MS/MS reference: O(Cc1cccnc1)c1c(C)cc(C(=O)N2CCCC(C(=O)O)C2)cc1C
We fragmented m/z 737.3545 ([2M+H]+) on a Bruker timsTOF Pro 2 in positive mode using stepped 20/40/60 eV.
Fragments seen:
92.050 5 C6H6N+
212.109 4 C14H14NO+
240.103 57 C15H14NO2+
369.182 100 C21H25N2O4+
